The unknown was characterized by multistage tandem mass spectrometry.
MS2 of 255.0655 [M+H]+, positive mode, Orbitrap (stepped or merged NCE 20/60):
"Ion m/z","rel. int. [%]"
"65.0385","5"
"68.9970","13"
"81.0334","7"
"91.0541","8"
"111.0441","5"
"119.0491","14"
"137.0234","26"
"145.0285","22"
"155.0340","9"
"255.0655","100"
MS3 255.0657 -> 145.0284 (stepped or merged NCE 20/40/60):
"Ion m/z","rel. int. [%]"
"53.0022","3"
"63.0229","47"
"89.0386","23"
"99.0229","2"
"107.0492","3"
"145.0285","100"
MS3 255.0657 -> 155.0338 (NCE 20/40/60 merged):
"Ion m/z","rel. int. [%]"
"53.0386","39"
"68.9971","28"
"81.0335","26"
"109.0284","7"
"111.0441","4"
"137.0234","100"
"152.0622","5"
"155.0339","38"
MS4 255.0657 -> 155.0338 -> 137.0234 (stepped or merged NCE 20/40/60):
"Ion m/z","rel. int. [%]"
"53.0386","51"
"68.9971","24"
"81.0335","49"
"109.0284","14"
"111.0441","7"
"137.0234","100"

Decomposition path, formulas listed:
C15H11O4+ -(C6H6O2)-> C9H5O2+
Formula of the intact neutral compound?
C15H10O4
Biosynthetic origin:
Shikimates and Phenylpropanoids; Flavonoids; Flavones
Give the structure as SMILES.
c12cc(O)ccc1c(=O)cc(-c1ccc(O)cc1)o2
Library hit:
7,4'-Dihydroxyflavone
What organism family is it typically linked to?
Fabaceae
